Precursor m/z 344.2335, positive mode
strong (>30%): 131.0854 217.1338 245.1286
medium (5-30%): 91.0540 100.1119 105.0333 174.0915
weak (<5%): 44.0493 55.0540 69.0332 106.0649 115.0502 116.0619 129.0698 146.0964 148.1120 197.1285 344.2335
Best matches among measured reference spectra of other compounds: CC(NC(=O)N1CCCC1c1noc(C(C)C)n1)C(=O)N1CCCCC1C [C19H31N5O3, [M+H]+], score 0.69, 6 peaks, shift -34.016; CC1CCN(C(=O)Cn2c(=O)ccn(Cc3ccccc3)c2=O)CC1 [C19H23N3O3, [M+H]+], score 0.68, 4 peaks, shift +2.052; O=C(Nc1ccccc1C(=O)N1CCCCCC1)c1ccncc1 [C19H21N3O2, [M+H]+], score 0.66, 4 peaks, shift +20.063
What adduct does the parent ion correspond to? [M+H]+
Monoisotopic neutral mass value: 343.2260
Anyone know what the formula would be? C20H29N3O2
Which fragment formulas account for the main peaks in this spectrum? 245.1286 C14H17N2O2+; 217.1338 C13H17N2O+; 131.0854 C10H11+
What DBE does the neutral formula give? 8
Molecular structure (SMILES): C1CCC(c2ccccc2)N1C(=O)NC(C)C(=O)N1CCCCC1C
Instrument: Orbitrap ID-X
CE: NCE 15/20/60 merged
